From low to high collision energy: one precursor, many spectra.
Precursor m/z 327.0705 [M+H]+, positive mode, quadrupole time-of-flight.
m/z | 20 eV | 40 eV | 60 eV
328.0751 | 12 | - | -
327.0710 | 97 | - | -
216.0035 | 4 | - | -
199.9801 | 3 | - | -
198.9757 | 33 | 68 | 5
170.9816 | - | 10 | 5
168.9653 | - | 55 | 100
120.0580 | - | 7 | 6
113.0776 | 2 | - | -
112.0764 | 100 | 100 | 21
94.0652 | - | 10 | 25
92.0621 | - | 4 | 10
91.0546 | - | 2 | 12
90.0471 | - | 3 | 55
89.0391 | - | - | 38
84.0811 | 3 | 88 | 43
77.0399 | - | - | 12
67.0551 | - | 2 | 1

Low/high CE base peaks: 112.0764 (C6H10NO+) / 168.9653 (C7H6Br+).
1. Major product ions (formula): 198.9757 C8H8BrO+; 170.9816 C7H8Br+; 168.9653 C7H6Br+; 112.0764 C6H10NO+; 94.0652 C6H8N+; 92.0621 C7H8+; 91.0546 C7H7+; 90.0471 C7H6+
2. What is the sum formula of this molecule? C14H19BrN2O2
3. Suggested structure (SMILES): COc1ccc(Br)cc1CNC(=O)C1CCNCC1
